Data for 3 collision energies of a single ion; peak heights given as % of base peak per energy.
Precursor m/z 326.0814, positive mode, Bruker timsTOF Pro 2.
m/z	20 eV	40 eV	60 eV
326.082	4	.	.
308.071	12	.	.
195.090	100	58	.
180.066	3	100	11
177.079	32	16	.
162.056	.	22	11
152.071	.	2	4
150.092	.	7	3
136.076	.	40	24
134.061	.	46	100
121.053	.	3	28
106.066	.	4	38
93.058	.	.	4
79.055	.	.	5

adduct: [M+H]+
fragments: 308.071 C13H14N3O4S+; 180.066 C9H10NO3+; 177.079 C10H11NO2+; 162.056 C9H8NO2+; 136.076 C8H10NO+; 134.061 C8H8NO+; 121.053 C7H7NO+; 106.066 C7H8N+
formula: C13H15N3O5S
smiles: S(=O)(=O)(Nc1cc(CCC(=O)O)ccc1OC)c1c[nH]cn1
